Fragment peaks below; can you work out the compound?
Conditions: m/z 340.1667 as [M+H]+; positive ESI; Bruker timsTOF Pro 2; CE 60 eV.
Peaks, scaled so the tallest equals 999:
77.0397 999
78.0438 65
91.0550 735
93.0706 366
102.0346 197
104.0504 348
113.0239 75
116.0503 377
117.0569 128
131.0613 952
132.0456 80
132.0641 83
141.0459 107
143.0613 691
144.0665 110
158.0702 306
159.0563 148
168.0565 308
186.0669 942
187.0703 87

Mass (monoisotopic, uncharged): 339.1583. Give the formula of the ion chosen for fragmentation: C19H22N3O3+. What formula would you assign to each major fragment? 186.0669 C10H8N3O+; 91.0550 C7H7+; 77.0397 C6H5+. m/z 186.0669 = C10H8N3O+. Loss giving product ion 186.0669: C9H14O2. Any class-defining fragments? 77.0397 = phenyl. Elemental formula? C19H21N3O3. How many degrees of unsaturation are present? 11. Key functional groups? ester; amide; methoxy; benzene ring; pyrazole. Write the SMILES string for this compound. COC(=O)C1(C(=O)Nc2cnn(-c3ccccc3)c2)CC2(CCC2)C1.
